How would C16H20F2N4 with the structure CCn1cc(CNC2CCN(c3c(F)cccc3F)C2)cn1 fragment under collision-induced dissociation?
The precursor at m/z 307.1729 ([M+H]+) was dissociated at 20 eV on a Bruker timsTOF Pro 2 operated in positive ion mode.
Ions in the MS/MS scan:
STRONG (30-100%): 109.0765
MEDIUM (5-30%): 81.0451, 197.0895
